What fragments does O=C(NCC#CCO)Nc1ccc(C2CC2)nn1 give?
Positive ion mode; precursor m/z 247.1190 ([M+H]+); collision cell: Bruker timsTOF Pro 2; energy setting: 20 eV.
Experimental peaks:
136.0874 <100> C7H10N3+
162.0668 <50> C8H8N3O+
247.1197 <28> C12H15N4O2+
229.1091 <7> C12H13N4O+
119.0617 <2> C7H7N2+
